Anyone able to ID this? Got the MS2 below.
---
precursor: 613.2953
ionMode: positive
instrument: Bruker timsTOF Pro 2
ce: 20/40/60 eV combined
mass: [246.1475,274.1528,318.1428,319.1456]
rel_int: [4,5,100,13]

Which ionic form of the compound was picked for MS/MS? [2M+Na]+
Neutral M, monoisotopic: 295.1532
Molecular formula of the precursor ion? C28H42N6NaO8+
Fragment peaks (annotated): 318.1428 C14H21N3NaO4+, 274.1528 C13H21N3NaO2+
Give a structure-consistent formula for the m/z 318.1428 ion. C14H21N3NaO4+
What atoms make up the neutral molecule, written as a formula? C14H21N3O4
Groups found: amide; piperidine
Assigned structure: Cc1nn(CC(=O)N2CCCC(OCC3CC3)C2)c(=O)o1
Name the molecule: 3-{2-[3-(cyclopropylmethoxy)piperidin-1-yl]-2-oxoethyl}-5-methyl-2,3-dihydro-1,3,4-oxadiazol-2-one
